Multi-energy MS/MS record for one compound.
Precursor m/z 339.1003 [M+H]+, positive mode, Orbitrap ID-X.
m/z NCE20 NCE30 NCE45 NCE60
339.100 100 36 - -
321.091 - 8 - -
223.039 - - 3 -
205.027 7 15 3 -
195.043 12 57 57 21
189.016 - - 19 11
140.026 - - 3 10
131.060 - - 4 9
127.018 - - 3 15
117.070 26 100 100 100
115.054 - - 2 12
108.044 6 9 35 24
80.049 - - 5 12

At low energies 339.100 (C18H16ClN4O+) dominates the spectrum; 117.070 (C9H9+) does so at high energies.
{"fragments": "205.027 C9H6ClN4+; 195.043 C8H8ClN4+; 127.018 C9H3O+; 117.070 C9H9+; 115.054 C9H7+; 80.049 C5H6N+", "formula": "C18H15ClN4O", "smiles": "O=C(Nc1ccn(-c2ncccc2Cl)n1)C1CCc2ccccc21"}
